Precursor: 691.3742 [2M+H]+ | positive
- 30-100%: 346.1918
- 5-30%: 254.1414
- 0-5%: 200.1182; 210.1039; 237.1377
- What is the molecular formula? C22H23N3O
- Annotated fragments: 346.1918 C22H24N3O+, 200.1182 C12H14N3+
- Structural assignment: CCC(C(=O)Nc1ccc(NCc2ccccn2)cc1)c1ccccc1
- MS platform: Bruker timsTOF Pro 2
- Which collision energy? 40 eV
- CCS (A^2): 272.7
